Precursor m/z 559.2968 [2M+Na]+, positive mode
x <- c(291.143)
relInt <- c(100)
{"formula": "C12H20N4O3", "instrument": "Bruker timsTOF Pro 2", "collision_energy": "20 eV", "ccs": "222.1"}
